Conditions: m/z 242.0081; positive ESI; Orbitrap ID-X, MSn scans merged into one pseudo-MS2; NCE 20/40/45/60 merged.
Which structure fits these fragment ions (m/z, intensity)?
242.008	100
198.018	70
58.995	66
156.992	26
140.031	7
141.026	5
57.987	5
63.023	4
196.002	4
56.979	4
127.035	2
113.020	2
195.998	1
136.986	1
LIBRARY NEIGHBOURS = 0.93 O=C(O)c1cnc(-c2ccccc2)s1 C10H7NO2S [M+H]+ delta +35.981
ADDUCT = [M+H]+
FORMULA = C10H5F2NO2S
RDBE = 8
NAME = 2-(3,4-difluorophenyl)-1,3-thiazole-5-carboxylic acid
SMILES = O=C(O)c1cnc(-c2ccc(F)c(F)c2)s1
